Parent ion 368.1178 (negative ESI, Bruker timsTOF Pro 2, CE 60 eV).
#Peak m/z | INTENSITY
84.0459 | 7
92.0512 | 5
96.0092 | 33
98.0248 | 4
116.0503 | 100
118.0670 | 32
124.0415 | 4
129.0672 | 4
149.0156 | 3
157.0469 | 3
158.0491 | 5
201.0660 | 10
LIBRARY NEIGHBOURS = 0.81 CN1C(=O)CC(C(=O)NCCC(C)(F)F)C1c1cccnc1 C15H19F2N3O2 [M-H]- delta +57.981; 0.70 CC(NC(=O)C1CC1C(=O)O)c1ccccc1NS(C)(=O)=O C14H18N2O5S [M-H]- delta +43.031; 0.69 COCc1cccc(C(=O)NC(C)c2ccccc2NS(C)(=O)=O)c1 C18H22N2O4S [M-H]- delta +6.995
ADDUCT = [M-H]-
CANDIDATE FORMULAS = C11H22F3NO9 (+1.1 ppm), C20H20ClN3O2 (+1.8 ppm), C18H16F5N3 (-3.7 ppm), C12H21F2N5O4S (-8.5 ppm); 90 CHNOPSFCl formulas within 10 ppm
FORMULA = C20H20ClN3O2
FRAGMENTS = 201.0660 C11H9N2O2-, 118.0670 C8H8N-, 116.0503 C8H6N-, 96.0092 C4H2NO2-, 84.0459 C4H6NO-
SMILES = CN1C(=O)CC(C(=O)NC2CC2c2ccccc2Cl)C1c1cccnc1
